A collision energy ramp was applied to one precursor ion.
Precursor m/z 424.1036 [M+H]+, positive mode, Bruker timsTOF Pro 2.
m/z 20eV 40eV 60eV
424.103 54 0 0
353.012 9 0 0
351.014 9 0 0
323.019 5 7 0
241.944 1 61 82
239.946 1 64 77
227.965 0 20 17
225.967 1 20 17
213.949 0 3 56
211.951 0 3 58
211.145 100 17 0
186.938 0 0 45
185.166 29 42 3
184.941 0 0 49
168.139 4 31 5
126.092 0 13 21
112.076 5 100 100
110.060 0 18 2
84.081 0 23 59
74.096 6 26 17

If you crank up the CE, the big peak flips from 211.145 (C11H19N2O2+) to 112.076 (C6H10NO+).
Formula	C19H23BrFN3O2
Smiles	C(=O)(c1cc2c(F)cc(Br)cc2[nH]1)N1CCC(C(=O)N(C)C(C)C)CC1
Name	1-(6-bromo-4-fluoro-1H-indole-2-carbonyl)-N-methyl-N-(propan-2-yl)piperidine-4-carboxamide
